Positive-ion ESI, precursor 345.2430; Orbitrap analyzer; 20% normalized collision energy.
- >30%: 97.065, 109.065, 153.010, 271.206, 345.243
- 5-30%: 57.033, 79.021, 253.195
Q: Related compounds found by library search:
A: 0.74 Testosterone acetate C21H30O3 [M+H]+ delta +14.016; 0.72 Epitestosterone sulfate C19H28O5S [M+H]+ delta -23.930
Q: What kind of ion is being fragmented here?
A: [M+H]+
Q: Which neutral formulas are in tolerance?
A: C22H32O3 (+1.7 ppm), C20H34F2S (+2.3 ppm), C12H30F2N6O3 (+2.8 ppm), C16H33N4O2P (+4.7 ppm); 8 CHNOPSFCl formulas within 5 ppm
Q: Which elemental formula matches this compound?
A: C22H32O3
Q: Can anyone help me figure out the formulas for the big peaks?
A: 271.206 C19H27O+; 253.195 C19H25+; 109.065 C7H9O+; 97.065 C6H9O+; 57.033 C3H5O+
Q: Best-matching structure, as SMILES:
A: CCC(=O)OC1CCC2C3CCC4=CC(=O)CCC4(C)C3CCC12C
Q: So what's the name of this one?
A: testosterone propionate
